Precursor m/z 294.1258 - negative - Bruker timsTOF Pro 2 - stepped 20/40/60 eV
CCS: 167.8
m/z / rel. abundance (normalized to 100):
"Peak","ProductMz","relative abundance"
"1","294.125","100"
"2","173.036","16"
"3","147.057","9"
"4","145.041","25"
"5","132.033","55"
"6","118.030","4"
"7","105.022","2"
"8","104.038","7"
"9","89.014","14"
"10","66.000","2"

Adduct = [M-H]-
Neutral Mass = 295.1321
Precursor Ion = C17H16N3O2-
Fragments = 173.036 C9H5N2O2-, 147.057 C8H7N2O-, 145.041 C8H5N2O-, 132.033 C7H4N2O-, 89.014 C5HN2-
Formula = C17H17N3O2
Rdbe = 11
Groups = amide; nitrile; benzene ring; pyridine
Smiles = Cc1cccc(CNC(=O)Cn2ccc(C)c(C#N)c2=O)c1
Name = 2-(3-cyano-4-methyl-2-oxo-1,2-dihydropyridin-1-yl)-N-[(3-methylphenyl)methyl]acetamide
